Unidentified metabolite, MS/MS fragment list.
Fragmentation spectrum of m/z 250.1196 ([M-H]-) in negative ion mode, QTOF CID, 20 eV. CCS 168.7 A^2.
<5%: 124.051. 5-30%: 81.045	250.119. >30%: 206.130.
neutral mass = 251.1270
precursor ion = C12H16N3O3-
fragments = 206.130 C11H16N3O-, 124.051 C5H6N3O-, 81.045 C4H5N2-
neutral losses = CO2 (carbon dioxide) to 206.130
formula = C12H17N3O3
rdbe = 6
groups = carboxylic acid, amide, piperidine, pyrazole
smiles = Cc1c[nH]nc1C(=O)N1CCCCC1CC(=O)O
